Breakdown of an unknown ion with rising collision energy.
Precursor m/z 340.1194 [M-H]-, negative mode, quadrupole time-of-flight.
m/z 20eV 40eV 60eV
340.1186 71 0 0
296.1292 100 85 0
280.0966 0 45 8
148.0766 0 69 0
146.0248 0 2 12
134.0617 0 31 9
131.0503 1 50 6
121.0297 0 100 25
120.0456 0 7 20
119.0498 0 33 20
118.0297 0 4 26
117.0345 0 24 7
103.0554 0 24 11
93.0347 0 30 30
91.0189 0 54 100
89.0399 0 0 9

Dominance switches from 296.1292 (C18H18NO3-) to 91.0189 (C6H3O-) across the collision energy range.
FORMULA: C19H19NO5
SMILES: CC(NC(=O)CCc1ccccc1C(=O)O)c1ccc2c(c1)OCO2
